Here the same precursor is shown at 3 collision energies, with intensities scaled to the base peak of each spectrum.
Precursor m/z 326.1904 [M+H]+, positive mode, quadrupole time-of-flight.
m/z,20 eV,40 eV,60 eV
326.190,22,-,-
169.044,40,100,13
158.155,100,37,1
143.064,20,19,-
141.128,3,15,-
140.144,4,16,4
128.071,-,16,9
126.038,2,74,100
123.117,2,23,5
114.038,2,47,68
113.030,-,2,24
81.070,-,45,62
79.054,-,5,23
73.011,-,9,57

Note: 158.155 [C9H20NO+] is the top peak at low CE, replaced by 126.038 [C6H8NS+] once the energy is high.
Q: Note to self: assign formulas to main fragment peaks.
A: 169.044 C7H9N2OS+; 158.155 C9H20NO+; 143.064 C6H11N2S+; 141.128 C9H17O+; 140.144 C9H18N+; 128.071 C6H10NO2+; 126.038 C6H8NS+; 123.117 C9H15+
Q: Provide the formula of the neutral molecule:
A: C16H27N3O2S
Q: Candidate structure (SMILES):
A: Cc1cnc(CCNC(=O)N2CCCC2(CO)CC(C)C)s1
